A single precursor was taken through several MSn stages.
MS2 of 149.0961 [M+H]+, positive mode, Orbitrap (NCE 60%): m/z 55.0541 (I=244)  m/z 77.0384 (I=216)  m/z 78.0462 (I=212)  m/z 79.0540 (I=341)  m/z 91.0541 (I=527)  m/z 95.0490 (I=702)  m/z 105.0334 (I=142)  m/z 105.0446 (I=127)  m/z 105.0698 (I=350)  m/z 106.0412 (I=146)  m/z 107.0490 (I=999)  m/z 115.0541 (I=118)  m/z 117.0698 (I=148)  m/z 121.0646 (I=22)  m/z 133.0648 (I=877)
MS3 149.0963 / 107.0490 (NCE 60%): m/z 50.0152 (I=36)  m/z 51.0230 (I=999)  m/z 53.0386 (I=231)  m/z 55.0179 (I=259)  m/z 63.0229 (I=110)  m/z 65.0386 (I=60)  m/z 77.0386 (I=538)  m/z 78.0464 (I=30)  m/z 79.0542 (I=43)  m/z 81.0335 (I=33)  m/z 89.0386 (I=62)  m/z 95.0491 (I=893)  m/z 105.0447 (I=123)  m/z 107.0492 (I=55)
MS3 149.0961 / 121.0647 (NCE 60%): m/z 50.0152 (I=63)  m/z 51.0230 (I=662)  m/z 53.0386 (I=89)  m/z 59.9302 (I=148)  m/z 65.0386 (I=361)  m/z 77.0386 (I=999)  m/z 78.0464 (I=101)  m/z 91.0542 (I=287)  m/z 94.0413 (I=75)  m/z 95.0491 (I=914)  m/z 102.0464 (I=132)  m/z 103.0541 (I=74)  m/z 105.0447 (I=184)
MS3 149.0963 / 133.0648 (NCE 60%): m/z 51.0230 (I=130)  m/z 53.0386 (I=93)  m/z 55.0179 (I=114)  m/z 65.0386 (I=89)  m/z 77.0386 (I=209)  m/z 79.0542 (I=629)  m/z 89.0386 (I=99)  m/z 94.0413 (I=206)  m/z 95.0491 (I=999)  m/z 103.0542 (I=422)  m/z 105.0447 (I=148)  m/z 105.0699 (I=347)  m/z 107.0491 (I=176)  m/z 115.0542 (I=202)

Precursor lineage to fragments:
C10H13O+, minus C3H6 gives C7H7O+
C10H13O+, minus C2H4 gives C8H9O+
C10H13O+, minus CH4 gives C9H9O+
{"formula": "C10H12O", "class": "Hydrocarbon derivatives / Tropones", "name": "Nezukone", "smiles": "CC(C)c1cccc(=O)cc1", "reported_from": "Etlingera elatior, Alpinia zerumbet"}
